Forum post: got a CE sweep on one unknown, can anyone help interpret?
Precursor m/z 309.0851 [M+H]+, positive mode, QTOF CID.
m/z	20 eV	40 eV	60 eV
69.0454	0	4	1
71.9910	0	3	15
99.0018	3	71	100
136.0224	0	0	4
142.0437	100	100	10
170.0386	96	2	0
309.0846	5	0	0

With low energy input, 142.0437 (C5H8N3S+) is the prominent product ion; with high energy input, 99.0018 (C3H3N2S+) is.
Main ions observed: 170.0386 C6H8N3OS+, 142.0437 C5H8N3S+, 99.0018 C3H3N2S+. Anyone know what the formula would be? C13H16N4OS2. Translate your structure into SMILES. CSc1ccccc1NC(=O)CN(C)c1nnc(C)s1.
